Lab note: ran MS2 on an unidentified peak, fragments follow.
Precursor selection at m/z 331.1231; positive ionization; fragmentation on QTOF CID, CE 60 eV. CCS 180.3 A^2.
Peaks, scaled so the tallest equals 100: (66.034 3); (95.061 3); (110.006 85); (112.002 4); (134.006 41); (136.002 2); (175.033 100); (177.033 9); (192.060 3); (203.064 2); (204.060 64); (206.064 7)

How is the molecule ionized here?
[M+H]+
Which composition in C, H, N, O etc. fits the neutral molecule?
C16H18N4O2S
Putative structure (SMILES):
Cc1cc(N2CC3(CC(O)CNC3=O)C2)nc(-c2cccs2)n1
